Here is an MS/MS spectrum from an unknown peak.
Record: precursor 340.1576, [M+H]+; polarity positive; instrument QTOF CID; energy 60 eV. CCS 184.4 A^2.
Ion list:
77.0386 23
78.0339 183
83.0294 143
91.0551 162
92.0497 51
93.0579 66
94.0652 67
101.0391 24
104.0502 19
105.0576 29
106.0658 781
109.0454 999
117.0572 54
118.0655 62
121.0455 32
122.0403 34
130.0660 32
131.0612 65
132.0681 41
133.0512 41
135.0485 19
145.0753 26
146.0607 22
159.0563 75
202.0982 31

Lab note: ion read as [M+H]+, so M = 340.1576 - 1.0073 = 339.1503 Da.
Formula: C18H18FN5O, +2.3 ppm, RDBE 12 (one of 41 candidates at 10 ppm).
Given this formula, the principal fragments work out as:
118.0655 C8H8N+, loss of C10H11FN4O
109.0454 C7H6F+, loss of C11H13N5O; fluorobenzyl
94.0652 C6H8N+, loss of C12H11FN4O
92.0497 C6H6N+, loss of C12H13FN4O
78.0339 C5H4N+, loss of C13H15FN4O
Structural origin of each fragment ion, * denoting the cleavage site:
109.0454 *Cc1cccc(F)c1
94.0652 *Cc1ccccn1
92.0497 *Cc1ccccn1
78.0339 *c1ccccn1
The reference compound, CN(CCc1ccccn1)C(=O)c1cn(Cc2cccc(F)c2)nn1, has the formula C18H18FN5O.
